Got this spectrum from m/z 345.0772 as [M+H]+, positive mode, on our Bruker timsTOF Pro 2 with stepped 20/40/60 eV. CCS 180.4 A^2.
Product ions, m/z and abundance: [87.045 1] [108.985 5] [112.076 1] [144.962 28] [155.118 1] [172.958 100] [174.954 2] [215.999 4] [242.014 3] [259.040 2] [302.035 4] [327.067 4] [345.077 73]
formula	C15H18Cl2N2O3
groups	carboxylic acid, amide, tertiary amine, benzene ring, piperazine, aryl chloride
smiles	O=C(O)CCCN1CCN(C(=O)c2ccc(Cl)cc2Cl)CC1
